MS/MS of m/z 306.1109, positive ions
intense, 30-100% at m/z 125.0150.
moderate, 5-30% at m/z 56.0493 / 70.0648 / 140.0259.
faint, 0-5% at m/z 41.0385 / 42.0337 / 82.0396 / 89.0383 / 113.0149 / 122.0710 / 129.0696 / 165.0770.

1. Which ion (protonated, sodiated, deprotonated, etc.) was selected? [M+H]+
2. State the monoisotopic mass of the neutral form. 305.1043
3. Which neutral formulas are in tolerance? C13H16N5O2P (-1.8 ppm), C14H16ClN5O (-2.3 ppm), C11H19N3O5S (-3.0 ppm); 26 CHNOPSFCl formulas within 5 ppm
4. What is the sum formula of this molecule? C14H16ClN5O
5. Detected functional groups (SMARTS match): urea; benzene ring; aryl chloride
6. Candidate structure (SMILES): C1(Cn2ccnn2)CN(C(=O)NCc2ccc(Cl)cc2)C1
7. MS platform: Orbitrap ID-X
8. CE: NCE 60%
